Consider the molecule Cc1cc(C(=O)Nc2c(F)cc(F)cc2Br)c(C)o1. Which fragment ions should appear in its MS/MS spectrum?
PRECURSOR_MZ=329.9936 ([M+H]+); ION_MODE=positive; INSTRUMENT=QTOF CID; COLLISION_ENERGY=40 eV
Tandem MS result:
strong (>30%): 123.044 205.942
medium (5-30%): 81.033 97.065
weak (<5%): 79.054 95.049 127.023 233.936
